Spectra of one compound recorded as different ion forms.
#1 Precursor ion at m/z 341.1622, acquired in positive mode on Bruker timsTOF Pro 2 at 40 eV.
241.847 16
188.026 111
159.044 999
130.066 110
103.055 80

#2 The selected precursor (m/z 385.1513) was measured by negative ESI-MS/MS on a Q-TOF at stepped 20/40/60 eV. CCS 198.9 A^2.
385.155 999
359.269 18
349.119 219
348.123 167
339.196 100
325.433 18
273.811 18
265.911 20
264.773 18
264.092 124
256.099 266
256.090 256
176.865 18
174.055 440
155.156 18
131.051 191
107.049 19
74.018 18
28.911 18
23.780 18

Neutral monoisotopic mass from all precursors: 340.1549 from 341.1622 as [M+H]+; 340.1531 from 385.1513 as [M+HCOO]-.
Formula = C18H20N4O3
Fragments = from the [M+H]+ precursor, 159.044 C10H7O2+; 130.066 C9H8N+; 103.055 C8H7+
Smiles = Cc1ccc2oc(C(=O)N3CCC(O)(Cn4ccnn4)CC3)cc2c1
